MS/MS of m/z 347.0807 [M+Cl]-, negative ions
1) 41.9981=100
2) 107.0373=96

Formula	C17H16N2O4
Smiles	O=C(NCC(O)c1ccc(-c2ccco2)o1)Nc1ccccc1
Instrument	Orbitrap ID-X
Collision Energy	NCE 60%
